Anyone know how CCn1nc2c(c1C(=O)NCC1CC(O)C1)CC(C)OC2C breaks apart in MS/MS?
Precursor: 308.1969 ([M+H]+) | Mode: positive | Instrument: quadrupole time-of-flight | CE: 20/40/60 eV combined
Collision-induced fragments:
s (>30%): 179.082 308.197 | m (5-30%): 135.056 135.092 163.087 | w (<5%): 80.050 107.060 109.077 137.108 181.135 207.114 264.171
CCS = 176.7
